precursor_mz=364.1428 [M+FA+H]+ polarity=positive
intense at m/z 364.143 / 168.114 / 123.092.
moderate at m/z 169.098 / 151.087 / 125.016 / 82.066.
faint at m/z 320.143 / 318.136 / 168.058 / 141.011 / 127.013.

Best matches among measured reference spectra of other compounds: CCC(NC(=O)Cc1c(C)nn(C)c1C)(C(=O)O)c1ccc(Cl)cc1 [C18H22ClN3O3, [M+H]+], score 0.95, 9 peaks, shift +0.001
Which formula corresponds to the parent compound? C17H20ClN3O
Q: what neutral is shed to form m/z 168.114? C10H9ClO2
Give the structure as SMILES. Clc1ccc(Cc2noc(C3CCN(C4CC4)CC3)n2)cc1
MS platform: Bruker timsTOF Pro 2
Energy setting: stepped 20/40/60 eV
Collision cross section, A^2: 189.0
